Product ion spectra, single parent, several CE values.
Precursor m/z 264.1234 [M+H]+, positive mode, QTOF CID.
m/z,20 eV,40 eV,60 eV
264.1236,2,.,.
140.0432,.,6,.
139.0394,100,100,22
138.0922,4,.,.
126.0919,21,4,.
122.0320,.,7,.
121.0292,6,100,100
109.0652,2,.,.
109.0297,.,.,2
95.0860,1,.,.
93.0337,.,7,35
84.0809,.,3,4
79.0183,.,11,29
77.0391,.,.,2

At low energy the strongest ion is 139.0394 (C7H7O3+), but at high energy 121.0292 (C7H5O2+) outgrows it.
MolecularFormula:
C14H17NO4
Identify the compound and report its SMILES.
N(Cc1cc(C(=O)O)c(C)o1)C(=O)CC1C=CCC1
